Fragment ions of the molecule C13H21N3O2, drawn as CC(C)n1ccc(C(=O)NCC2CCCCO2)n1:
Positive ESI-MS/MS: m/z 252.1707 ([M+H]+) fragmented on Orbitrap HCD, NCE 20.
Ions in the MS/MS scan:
>30%: [154.0976 [C7H12N3O+] 155.0816 252.1710 [C13H22N3O2+]]
5-30%: [81.0699 [C6H9+] 99.0805 [C6H11O+] 137.0712 [C7H9N2O+] 234.1605 [C13H20N3O+]]
<5%: [166.0978 [C8H12N3O+]]
